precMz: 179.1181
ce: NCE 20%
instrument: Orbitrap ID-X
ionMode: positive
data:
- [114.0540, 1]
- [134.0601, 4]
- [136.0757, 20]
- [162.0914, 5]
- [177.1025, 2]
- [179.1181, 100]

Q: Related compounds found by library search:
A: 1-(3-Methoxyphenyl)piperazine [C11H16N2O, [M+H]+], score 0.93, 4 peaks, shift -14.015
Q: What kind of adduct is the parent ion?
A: [M+H]+
Q: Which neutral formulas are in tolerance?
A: C10H14N2O (+1.2 ppm)
Q: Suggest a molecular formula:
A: C10H14N2O
Q: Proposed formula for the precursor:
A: C10H15N2O+
Q: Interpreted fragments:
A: 162.0914 C10H12NO+, 136.0757 C8H10NO+, 134.0601 C8H8NO+
Q: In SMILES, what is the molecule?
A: Oc1ccc(N2CCNCC2)cc1
Q: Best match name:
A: 1-(4-Hydroxyphenyl)piperazine
